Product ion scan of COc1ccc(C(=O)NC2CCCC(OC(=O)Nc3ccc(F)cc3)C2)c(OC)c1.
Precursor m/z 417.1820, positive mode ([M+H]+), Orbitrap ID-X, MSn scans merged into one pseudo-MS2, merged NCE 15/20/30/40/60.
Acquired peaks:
over 30% | 165.0546 [C9H9O3+]
5 to 30% | 51.0229 [C4H3+] / 77.0385 [C6H5+] / 79.0178 [C5H3O+] / 92.0256 [C6H4O+] / 107.0127 / 122.0361 [C7H6O2+] / 182.0812 [C9H12NO3+] / 262.1439 [C15H20NO3+] / 417.1821 [C22H26FN2O5+]
up to 5% | 65.0385 [C5H5+] / 79.0541 [C6H7+] / 81.0697 [C6H9+] / 94.0412 [C6H6O+] / 95.0490 [C6H7O+] / 109.0646 [C7H9O+] / 135.0439 [C8H7O2+] / 150.0310 [C8H6O3+]
